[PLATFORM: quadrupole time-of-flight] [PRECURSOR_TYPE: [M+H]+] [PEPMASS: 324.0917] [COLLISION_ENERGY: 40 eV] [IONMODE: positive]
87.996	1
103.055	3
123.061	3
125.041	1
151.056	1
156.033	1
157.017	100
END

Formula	C15H15ClFN3O2
Name	4-chloro-N-(6-fluoro-3,4-dihydro-2H-1-benzopyran-3-yl)-1,5-dimethyl-1H-pyrazole-3-carboxamide
Smiles	Cc1c(Cl)c(C(=O)NC2COc3ccc(F)cc3C2)nn1C
